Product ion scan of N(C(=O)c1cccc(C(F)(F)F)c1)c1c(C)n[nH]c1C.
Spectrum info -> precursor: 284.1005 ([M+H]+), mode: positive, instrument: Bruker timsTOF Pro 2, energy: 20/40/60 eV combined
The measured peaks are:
Major, > 30 %: 145.0267 173.0226 284.1018 | Moderate, 5–30 %: 95.0299 95.0612 | Minor, ≤ 5 %: 125.0204 264.0949 266.0912
CCS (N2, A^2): 171.7
